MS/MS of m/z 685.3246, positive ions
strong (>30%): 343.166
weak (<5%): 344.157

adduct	[2M+H]+
formula	C19H22N2O4
precursor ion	C38H45N4O8+
fragments	343.166 C19H23N2O4+
rdbe	10
instrument	Bruker timsTOF Pro 2
collision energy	20 eV
ccs	250.5
